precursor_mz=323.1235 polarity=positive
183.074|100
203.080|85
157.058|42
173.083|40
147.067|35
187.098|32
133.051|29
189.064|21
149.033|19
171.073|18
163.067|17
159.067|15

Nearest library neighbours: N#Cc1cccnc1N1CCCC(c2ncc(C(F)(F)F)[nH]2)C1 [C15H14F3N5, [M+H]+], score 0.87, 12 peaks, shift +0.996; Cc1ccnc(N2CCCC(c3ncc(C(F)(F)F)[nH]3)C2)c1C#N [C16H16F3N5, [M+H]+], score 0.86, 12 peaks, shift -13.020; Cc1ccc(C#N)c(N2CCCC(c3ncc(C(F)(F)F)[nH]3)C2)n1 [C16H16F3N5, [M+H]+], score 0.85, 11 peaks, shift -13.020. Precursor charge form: [M+H]+. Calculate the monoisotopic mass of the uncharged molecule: 322.1154. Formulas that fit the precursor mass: C9H19FN8S2 (+1.3 ppm), C11H15ClN10 (-2.3 ppm), C14H13F3N6 (+2.6 ppm), C8H16ClFN10O (-5.9 ppm), C13H17F3N2O4 (+6.8 ppm); 61 CHNOPSFCl formulas within 10 ppm. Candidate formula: C14H13F3N6. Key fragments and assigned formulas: 203.080 C9H10F3N2+; 189.064 C8H8F3N2+; 187.098 C10H11N4+; 183.074 C9H9F2N2+; 173.083 C9H9N4+; 157.058 C7H7F2N2+; 147.067 C7H7N4+; 133.051 C6H5N4+. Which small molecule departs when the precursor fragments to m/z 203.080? C5H4N4. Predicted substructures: nitrile; piperidine; imidazole; trifluoromethyl. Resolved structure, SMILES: N#Cc1nccnc1N1CCCC(c2ncc(C(F)(F)F)[nH]2)C1. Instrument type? Bruker timsTOF Pro 2. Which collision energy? 40 eV. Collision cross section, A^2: 167.3.
